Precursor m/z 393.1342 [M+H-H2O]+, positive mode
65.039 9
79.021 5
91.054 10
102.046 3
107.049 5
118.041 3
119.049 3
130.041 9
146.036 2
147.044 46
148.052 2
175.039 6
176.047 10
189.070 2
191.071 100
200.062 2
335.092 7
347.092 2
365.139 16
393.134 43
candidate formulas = C13H23FN6O6S (-2.2 ppm), C18H23ClF4N2O2 (-2.3 ppm), C23H22O7 (+2.3 ppm), C15H23F5O7 (+2.7 ppm), C21H25ClF2N2S (-4.9 ppm); 93 CHNOPSFCl formulas within 5 ppm
formula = C23H22O7
diagnostic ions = 91.054 = benzyl/tropylium
np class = Shikimates and Phenylpropanoids / Isoflavonoids / Rotenoids
smiles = COc1cc2c(cc1OC)C1(O)C(=O)c3ccc4c(c3OC1CO2)C1C(O4)C1(C)C
name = Sarcolobine
reported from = Sarcolobus globosus
instrument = Orbitrap ID-X, MSn scans merged into one pseudo-MS2
collision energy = merged NCE 20/40/45/60
